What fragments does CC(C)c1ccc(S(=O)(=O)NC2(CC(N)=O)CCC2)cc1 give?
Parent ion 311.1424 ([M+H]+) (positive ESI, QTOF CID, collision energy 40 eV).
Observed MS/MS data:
69.070 : 14 = C5H9+ | 91.055 : 57 = C7H7+ | 95.050 : 10 = C6H7O+ | 112.077 : 35 = C6H10NO+ | 117.071 : 12 = C9H9+ | 119.086 : 100 = C9H11+ | 147.091 : 43 | 183.048 : 46 = C9H11O2S+
Collision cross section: 248.5
